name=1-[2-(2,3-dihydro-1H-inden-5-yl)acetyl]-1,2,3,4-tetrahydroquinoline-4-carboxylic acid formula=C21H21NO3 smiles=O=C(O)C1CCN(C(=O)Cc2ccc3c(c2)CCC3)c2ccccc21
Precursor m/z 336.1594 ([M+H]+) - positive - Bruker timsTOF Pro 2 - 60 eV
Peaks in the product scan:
#mz  I
132.082  0.458
131.086  1.000
129.070  0.169
128.062  0.033
117.059  0.139
116.062  0.339
115.055  0.227
105.071  0.042
103.055  0.037
91.055  0.586
Collision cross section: 181.1
